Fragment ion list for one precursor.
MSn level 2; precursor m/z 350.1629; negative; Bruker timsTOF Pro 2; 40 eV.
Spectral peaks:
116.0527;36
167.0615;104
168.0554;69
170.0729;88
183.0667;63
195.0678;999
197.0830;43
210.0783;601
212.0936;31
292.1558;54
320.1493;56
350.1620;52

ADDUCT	[M-H]-
FORMULA	C19H21N5O2
SMILES	OC1C2CC(CNc3ccc4nnc(-c5ccccc5)n4n3)C(C2)C1O
